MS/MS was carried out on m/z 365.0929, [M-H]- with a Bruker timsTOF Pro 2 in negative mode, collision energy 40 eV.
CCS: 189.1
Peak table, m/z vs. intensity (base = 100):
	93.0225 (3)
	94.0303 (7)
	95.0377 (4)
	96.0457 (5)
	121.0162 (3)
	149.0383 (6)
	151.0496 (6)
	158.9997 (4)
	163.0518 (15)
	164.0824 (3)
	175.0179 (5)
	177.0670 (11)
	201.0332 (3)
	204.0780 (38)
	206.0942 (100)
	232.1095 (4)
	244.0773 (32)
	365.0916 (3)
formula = C15H18N4O5S
smiles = Cc1noc(C)c1S(=O)(=O)N1CCN(C(=O)c2ccc(O)nc2)CC1
